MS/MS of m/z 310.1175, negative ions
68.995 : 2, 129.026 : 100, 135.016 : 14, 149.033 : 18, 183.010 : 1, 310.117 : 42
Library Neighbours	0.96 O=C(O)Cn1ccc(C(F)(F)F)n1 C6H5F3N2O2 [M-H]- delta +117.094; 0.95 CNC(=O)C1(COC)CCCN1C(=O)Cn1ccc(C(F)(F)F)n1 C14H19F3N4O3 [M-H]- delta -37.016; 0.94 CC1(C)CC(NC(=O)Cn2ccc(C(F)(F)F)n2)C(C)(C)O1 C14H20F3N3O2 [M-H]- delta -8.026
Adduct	[M-H]-
Neutral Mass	311.1245
Candidate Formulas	C15H16F3N3O (+0.7 ppm), C12H25NO4S2 (+7.3 ppm), C8H19FN7O3P (-7.5 ppm); 36 CHNOPSFCl formulas within 10 ppm
Formula	C15H16F3N3O
Smiles	Cc1ccccc1CCNC(=O)Cn1ccc(C(F)(F)F)n1
Instrument	Bruker timsTOF Pro 2
Collision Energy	20/40/60 eV combined
Ccs	182.7
